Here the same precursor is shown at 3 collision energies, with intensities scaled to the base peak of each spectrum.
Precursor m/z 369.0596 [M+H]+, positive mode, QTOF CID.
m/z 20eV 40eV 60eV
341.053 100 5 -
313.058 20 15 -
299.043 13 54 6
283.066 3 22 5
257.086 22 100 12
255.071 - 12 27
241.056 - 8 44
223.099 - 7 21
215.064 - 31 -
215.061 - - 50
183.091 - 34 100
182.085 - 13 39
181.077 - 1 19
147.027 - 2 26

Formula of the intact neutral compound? C16H12N6OS2. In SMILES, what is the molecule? Cn1ccnc1-c1sc(NC(=O)c2cnns2)nc1-c1ccccc1. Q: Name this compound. N-[5-(1-methyl-1H-imidazol-2-yl)-4-phenyl-1,3-thiazol-2-yl]-1,2,3-thiadiazole-5-carboxamide.
